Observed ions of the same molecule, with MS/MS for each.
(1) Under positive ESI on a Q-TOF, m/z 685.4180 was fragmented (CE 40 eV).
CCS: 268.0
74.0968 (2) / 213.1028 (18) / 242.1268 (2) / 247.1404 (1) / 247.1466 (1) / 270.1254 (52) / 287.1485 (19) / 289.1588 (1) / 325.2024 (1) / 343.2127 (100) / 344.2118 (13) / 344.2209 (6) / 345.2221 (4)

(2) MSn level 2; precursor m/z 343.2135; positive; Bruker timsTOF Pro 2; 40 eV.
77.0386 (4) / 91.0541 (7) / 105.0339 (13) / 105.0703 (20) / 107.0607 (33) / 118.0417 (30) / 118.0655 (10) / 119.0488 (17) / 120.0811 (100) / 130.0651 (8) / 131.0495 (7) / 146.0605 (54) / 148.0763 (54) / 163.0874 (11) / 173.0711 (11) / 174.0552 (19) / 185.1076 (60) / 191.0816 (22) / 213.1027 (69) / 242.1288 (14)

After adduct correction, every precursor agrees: 342.2054 from 685.4180 as [2M+H]+, 342.2062 from 343.2135 as [M+H]+.
Formula: C19H26N4O2
Fragments: from the [M+H]+ precursor, 213.1027 C13H13N2O+, 185.1076 C12H13N2+, 148.0763 C9H10NO+, 146.0605 C9H8NO+, 120.0811 C8H10N+
Smiles: c1(C)cc(C)nn1Cc1ccc(C(=O)NCC(=O)NC(C)(C)C)cc1
